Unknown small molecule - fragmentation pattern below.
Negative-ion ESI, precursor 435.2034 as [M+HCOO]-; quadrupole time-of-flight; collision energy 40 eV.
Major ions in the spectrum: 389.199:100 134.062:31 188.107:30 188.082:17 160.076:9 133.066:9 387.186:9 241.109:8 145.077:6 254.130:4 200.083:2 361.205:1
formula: C23H26N4O2
smiles: Cc1cccc(C(=O)NC2CCN(C(=O)c3cc(C#N)cc(N(C)C)c3)CC2)c1
